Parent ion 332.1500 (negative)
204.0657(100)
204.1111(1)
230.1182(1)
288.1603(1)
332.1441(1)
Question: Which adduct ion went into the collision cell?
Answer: [M-H]-
Question: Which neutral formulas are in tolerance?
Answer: C16H25F2NO2S (-0.4 ppm), C18H23NO5 (-1.0 ppm), C19H27NS2 (-3.6 ppm), C13H26F3NO3S (-3.8 ppm), C15H24FNO6 (-4.5 ppm); 19 CHNOPSFCl formulas within 5 ppm
Question: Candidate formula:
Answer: C18H23NO5
Question: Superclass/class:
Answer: Anilides
Question: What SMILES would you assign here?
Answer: COc1ccc(NC(=O)C2CC(=O)OC23CCOC(C)(C)C3)cc1
Question: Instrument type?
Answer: Orbitrap ID-X
Question: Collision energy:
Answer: NCE 15
